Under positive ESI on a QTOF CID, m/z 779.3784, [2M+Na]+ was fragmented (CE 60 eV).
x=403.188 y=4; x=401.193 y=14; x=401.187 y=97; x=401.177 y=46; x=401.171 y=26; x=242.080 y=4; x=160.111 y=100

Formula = C23H26N2O3
Fragments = 242.080 C12H13NNaO3+; 160.111 C11H14N+
Smiles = COCc1c(C(=O)N(C)Cc2ccccc2N2CCCC2)oc2ccccc12
Name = 3-(methoxymethyl)-N-methyl-N-{[2-(pyrrolidin-1-yl)phenyl]methyl}-1-benzofuran-2-carboxamide
